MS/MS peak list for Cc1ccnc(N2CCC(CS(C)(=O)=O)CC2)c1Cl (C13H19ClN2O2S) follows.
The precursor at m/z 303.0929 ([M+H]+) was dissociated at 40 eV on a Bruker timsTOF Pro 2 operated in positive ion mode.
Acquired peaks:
mzs <- c(79.054, 81.070, 98.097, 127.018, 142.030, 143.037, 155.038, 167.038, 169.049, 181.053, 189.139, 195.069, 223.100, 303.091)
intensities <- c(10, 20, 21, 10, 19, 13, 100, 12, 21, 18, 13, 14, 22, 13)
CCS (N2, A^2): 162.1
